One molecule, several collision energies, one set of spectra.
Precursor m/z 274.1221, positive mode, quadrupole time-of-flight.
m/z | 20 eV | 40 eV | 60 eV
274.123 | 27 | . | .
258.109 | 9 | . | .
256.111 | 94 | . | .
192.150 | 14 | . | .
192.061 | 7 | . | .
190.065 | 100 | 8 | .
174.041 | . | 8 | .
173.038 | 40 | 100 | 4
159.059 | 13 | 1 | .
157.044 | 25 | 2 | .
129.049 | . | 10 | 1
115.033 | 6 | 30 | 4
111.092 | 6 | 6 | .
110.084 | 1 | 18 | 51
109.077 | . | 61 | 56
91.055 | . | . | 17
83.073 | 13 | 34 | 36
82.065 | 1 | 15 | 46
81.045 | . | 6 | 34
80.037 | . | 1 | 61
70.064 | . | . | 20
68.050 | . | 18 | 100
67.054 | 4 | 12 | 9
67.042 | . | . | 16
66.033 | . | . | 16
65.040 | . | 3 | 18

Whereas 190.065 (C6H12N3O2S+) is the most intense fragment under gentle conditions, 68.050 (C4H6N+) prevails under harsh ones.
1. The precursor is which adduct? [M+H]+
2. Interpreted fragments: 256.111 C11H18N3O2S+; 190.065 C6H12N3O2S+; 173.038 C6H9N2O2S+; 157.044 C6H9N2OS+; 115.033 C4H7N2S+; 110.084 C6H10N2+; 109.077 C6H9N2+; 83.073 C5H9N+
3. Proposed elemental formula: C11H19N3O3S
4. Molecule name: 1-ethyl-2-methyl-N-[(1r,3s)-3-hydroxy-3-methylcyclobutyl]-1H-imidazole-4-sulfonamide
5. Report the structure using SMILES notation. CCn1cc(S(=O)(=O)NC2CC(C)(O)C2)nc1C
